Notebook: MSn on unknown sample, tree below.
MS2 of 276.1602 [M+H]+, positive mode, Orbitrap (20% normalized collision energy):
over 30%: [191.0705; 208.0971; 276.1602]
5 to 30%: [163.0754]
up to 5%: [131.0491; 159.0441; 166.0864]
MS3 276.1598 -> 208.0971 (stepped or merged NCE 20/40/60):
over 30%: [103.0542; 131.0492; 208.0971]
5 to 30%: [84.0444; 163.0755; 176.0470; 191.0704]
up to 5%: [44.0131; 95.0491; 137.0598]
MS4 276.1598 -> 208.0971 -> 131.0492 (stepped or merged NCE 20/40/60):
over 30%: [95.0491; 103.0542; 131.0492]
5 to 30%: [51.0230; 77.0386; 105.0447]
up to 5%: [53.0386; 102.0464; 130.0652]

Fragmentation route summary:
C16H22NO3+ -(C5H8)-> C11H14NO3+ -(C2H7NO2)-> C9H7O+
{"formula": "C16H21NO3", "class": "Organoheterocyclic compounds > Pyrrolidines > Phenylpyrrolidines", "smiles": "C1CCC(Oc2cc(C3CNC(=O)C3)ccc2OC)C1", "name": "Rolipram"}
